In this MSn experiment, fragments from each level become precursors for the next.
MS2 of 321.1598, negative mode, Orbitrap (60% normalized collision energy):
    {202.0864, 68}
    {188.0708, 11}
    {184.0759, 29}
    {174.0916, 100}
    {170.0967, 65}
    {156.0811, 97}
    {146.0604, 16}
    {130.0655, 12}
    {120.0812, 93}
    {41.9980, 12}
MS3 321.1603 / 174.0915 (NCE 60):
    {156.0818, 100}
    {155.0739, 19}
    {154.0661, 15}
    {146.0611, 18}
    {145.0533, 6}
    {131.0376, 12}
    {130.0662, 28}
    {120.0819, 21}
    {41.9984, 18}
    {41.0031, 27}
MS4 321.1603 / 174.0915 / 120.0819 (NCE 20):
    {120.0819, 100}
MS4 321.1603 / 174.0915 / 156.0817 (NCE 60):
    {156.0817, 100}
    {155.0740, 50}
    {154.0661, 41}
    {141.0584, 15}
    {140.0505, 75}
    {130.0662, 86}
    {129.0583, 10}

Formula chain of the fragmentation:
C20H21N2O2-, minus C9H9NO gives C11H12NO-, minus C3H2O gives C8H10N-
C20H21N2O2-, minus C9H9NO gives C11H12NO-, minus H2O gives C11H10N-
Question: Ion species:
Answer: [M-H]-
Question: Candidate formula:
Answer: C20H22N2O2
Question: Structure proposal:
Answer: c1cccc(CN2CC(C(=O)Nc3c(C)cccc3C)CC2=O)c1
